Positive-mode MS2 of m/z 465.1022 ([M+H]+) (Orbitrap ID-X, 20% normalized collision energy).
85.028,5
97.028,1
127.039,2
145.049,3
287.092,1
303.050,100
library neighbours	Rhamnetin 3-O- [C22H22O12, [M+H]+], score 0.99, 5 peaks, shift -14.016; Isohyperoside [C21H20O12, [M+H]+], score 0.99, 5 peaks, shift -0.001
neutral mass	464.0955
candidate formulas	C16H21ClN4O10 (+0.7 ppm), C21H20O12 (-1.2 ppm), C11H14F6N10O2S (+5.0 ppm); 207 CHNOPSFCl formulas within 5 ppm
formula	C21H20O12
precursor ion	C21H21O12+
class	Flavonoid glycosides
np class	Shikimates and Phenylpropanoids > Flavonoids
smiles	O=c1c(OC2OC(CO)C(O)C(O)C2O)c(-c2ccc(O)c(O)c2)oc2cc(O)cc(O)c12
